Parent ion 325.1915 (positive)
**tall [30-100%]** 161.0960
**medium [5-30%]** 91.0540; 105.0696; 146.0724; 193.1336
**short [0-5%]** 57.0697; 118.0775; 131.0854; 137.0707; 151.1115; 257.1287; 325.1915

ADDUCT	[M+H]+
FORMULA	C20H24N2O2
SMILES	C(C)(C)(C)c1ccc(C(=O)NNC(=O)CCc2ccccc2)cc1
INSTRUMENT	Orbitrap ID-X
COLLISION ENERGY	stepped or merged NCE 15/20/60
